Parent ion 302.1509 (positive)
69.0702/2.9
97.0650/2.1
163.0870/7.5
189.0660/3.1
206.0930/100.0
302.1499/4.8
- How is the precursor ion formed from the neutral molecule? [M+H]+
- Neutral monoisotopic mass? 301.1426
- Which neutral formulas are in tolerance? C14H24NO4P (-2.2 ppm), C16H19N3O3 (+3.3 ppm), C16H19F4N (-5.8 ppm), C11H17F2N7O (-8.8 ppm); 30 CHNOPSFCl formulas within 10 ppm
- Molecular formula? C16H19N3O3
- Assign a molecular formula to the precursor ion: C16H20N3O3+
- Which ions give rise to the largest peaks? 206.0930 C10H12N3O2+; 189.0660 C10H9N2O2+; 163.0870 C9H11N2O+
- Unsaturation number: 9
- Substructures: amide; benzene ring
- Write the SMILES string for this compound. CCOc1ccc(-c2nnc(NC(=O)C3CCCC3)o2)cc1
- Which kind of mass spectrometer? Bruker timsTOF Pro 2
- Collision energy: 20 eV
- Collision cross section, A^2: 178.6
